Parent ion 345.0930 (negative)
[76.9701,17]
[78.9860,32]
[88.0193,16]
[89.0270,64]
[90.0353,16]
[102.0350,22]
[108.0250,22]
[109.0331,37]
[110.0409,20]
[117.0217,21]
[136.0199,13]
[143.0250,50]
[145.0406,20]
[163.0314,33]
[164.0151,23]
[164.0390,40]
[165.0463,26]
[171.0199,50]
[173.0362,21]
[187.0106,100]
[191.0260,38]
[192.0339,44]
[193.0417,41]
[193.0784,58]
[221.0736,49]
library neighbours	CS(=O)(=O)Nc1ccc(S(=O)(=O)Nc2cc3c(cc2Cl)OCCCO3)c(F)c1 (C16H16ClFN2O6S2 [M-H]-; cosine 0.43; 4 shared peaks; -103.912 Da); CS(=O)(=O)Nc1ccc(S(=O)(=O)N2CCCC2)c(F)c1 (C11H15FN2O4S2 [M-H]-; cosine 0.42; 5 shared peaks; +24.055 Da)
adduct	[M-H]-
candidate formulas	C20H17F3S (-0.1 ppm), C19H20Cl2N2 (-0.2 ppm), C18H14N6S (+0.6 ppm), C14H19FN2O5S (+1.2 ppm), C15H15FN6OS (-2.7 ppm); 93 CHNOPSFCl formulas within 10 ppm
formula	C14H19FN2O5S
fragments	221.0736 C11H10FN2O2-; 193.0784 C10H10FN2O-; 89.0270 C6H3N-
smiles	CCOC(=O)CN(CC)C(=O)c1ccc(F)c(NS(C)(=O)=O)c1
instrument	Bruker timsTOF Pro 2
collision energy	60 eV
ccs	176.6
